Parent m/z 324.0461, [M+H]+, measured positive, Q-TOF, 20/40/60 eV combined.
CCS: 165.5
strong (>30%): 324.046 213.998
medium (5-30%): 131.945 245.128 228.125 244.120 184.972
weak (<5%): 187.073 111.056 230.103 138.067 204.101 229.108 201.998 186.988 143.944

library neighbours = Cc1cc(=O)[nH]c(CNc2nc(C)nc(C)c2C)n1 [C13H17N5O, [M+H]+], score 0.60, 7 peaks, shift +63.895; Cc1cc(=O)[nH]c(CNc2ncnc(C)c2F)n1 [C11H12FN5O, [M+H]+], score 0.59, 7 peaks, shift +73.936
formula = C12H14BrN5O
name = 2-{[(5-bromo-2,6-dimethylpyrimidin-4-yl)amino]methyl}-6-methyl-3,4-dihydropyrimidin-4-one
smiles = Cc1cc(=O)[nH]c(CNc2nc(C)nc(C)c2Br)n1
